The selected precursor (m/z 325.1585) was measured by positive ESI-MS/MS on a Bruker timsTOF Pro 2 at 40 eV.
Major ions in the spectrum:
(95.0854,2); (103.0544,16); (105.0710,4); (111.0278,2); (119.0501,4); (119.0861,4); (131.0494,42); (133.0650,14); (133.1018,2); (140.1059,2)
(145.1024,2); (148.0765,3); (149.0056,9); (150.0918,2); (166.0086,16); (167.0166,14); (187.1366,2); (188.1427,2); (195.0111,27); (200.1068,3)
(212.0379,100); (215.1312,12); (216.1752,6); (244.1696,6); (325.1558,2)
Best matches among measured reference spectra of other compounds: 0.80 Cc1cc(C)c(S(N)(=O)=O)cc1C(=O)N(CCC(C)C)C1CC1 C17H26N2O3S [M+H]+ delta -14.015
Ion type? [M+H]+
Monoisotopic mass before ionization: 324.1508
Formula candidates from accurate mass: C9H24N8OS2 (-0.7 ppm), C16H24N2O3S (+1.4 ppm), C13H25FN2O4S (-2.1 ppm), C19H20F4 (+3.4 ppm), C17H25O4P (+6.7 ppm); 40 CHNOPSFCl formulas within 10 ppm
Neutral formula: C16H24N2O3S
Which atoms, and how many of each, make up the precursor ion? C16H25N2O3S+
Molecular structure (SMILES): CCC1CCCCN1C(=O)c1cc(S(N)(=O)=O)c(C)cc1C
